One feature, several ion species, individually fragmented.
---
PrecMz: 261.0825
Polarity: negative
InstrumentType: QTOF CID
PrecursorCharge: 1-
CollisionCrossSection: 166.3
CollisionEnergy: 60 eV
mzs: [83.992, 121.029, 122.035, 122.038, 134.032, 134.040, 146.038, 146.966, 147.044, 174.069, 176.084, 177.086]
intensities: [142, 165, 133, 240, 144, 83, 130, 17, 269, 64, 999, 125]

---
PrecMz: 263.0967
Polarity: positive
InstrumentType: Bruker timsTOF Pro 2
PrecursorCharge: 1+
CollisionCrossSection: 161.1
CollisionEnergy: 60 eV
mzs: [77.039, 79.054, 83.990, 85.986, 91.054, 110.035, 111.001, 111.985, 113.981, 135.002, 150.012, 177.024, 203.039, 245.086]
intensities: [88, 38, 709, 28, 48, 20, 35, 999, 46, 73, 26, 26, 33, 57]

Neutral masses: 262.0898 from 261.0825 as [M-H]-, 262.0894 from 263.0967 as [M+H]+.
FORMULA	C12H14N4OS
FRAGMENTS	from the [M+H]+ precursor, 245.086 C12H13N4S+; 203.039 C9H7N4S+; 111.985 C4H2NOS+; 111.001 C4H3N2S+; 83.990 C3H2NS+
SMILES	O=C(Nc1cc(C2CCCC2)[nH]n1)c1cscn1
